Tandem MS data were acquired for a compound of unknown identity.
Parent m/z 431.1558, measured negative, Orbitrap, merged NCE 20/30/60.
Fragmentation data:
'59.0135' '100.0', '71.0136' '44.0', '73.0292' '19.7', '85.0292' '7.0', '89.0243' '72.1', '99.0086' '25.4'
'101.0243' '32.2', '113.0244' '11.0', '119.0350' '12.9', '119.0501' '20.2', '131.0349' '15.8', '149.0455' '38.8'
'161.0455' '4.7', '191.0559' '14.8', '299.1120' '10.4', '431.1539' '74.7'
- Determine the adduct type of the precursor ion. [M-H]-
- Formula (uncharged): C19H28O11
- Top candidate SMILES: OCC1(O)COC(OCC2OC(OCCc3ccc(O)cc3)C(O)C(O)C2O)C1O
- Compound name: Osmanthuside H
